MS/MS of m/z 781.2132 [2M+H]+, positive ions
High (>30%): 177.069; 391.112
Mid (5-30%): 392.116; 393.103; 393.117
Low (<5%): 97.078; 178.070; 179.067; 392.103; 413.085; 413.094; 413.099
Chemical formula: C14H22N4O5S2
Exam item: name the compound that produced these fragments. 3-(4-methanesulfonylpiperazin-1-yl)-N-(3-sulfamoylphenyl)propanamide
SMILES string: CS(=O)(=O)N1CCN(CCC(=O)Nc2cccc(S(N)(=O)=O)c2)CC1
Which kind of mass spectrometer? Bruker timsTOF Pro 2
Which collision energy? stepped 20/40/60 eV
Collision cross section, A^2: 255.4
